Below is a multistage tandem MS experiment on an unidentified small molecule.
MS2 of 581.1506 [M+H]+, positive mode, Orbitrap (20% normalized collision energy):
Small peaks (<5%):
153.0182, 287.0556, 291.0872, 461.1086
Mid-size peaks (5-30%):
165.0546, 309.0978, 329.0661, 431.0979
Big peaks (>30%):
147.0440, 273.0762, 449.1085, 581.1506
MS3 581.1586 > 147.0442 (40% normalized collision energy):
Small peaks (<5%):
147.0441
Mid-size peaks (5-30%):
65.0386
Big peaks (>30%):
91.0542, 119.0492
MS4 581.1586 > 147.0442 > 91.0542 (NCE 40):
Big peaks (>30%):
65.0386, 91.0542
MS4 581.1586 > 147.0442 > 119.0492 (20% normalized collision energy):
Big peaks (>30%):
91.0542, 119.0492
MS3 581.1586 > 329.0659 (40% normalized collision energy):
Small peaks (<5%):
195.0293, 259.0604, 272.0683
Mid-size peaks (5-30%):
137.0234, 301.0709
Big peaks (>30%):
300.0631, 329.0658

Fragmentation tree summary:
C26H29O15+ -(C17H22O13)-> C9H7O2+ -(C2O2)-> C7H7+
C26H29O15+ -(C17H22O13)-> C9H7O2+ -(CO)-> C8H7O+
C26H29O15+ -(C9H16O8)-> C17H13O7+
{"formula": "C26H28O15", "class": "Flavonoids / Flavonoid glycosides", "smiles": "O1C(CO)C(O)C(O)C(OC2OCC(O)C(O)C2O)C1c1c(O)cc(O)c2c(=O)cc(-c3ccc(O)c(O)c3)oc12", "name": "2''-O-beta-D-Xylopyranosylorientin", "main_family": "Ranunculaceae"}
